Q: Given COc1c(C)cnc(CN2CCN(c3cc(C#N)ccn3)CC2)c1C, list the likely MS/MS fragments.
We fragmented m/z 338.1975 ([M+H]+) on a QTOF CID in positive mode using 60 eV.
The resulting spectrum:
#1 77.0387;999
#2 93.0700;701
#3 120.0813;594
#4 91.0544;462
#5 146.0718;259
#6 103.0295;239
#7 172.0875;173
#8 150.0922;122
CCS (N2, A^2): 191.5
